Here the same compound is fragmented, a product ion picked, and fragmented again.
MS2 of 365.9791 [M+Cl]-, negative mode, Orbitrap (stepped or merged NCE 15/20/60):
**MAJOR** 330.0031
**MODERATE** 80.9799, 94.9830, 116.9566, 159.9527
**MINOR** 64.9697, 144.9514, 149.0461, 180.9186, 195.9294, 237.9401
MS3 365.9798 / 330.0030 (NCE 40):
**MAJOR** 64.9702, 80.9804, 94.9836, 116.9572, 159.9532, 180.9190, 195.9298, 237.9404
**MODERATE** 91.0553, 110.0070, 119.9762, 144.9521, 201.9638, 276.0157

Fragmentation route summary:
C13H14Cl2NO3S2-, minus ClH gives C13H13ClNO3S2-
Formula	C13H14ClNO3S2
Smiles	O=S(=O)(NCC(O)Cc1ccccc1)c1ccc(Cl)s1
